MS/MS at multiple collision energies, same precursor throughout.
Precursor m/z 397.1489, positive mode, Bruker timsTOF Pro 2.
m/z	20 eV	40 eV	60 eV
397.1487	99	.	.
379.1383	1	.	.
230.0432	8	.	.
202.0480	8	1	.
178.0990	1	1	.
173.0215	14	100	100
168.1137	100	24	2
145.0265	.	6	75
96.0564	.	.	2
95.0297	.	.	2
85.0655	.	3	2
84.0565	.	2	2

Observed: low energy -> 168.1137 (C8H14N3O+) base peak; high energy -> 173.0215 (C8H4F3O+) base peak.
Adduct	[M+H]+
Formula	C18H19F3N4O3
Smiles	O=C(CNC(=O)c1ccccc1C(F)(F)F)Nc1cnn(CC2CCCO2)c1
